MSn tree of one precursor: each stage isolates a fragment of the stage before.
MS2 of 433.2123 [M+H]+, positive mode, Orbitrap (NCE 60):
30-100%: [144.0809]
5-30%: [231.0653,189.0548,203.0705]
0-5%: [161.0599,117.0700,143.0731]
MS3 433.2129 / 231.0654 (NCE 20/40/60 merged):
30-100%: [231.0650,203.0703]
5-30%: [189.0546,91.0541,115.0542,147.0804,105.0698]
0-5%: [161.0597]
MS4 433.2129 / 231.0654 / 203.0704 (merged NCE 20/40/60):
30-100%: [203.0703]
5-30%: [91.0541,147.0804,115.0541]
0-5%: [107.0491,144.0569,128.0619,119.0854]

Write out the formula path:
C26H29N2O4+, minus C13H18N2 gives C13H11O4+, minus CO gives C12H11O3+
formula: C26H28N2O4
class: Phenylpropanoids and polyketides / Coumarins and derivatives
smiles: Cc1cc(=O)oc2cc(OC(C)C)c(CCC(=O)NCCc3c[nH]c4ccccc34)cc12
name: N-[2-(1H-indol-3-yl)ethyl]-3-[4-methyl-2-oxo-7-(propan-2-yloxy)-2H-chromen-6-yl]propanamide
